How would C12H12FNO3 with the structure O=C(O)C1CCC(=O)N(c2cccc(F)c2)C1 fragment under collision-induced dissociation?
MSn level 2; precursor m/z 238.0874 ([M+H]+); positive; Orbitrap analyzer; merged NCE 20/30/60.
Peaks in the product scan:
55.0177; 3 | 96.0369; 6 | 97.0447; 10 | 113.0397; 3 | 122.0400; 3 | 124.0554; 100 | 176.0505; 2 | 194.0609; 2 | 238.0872; 68
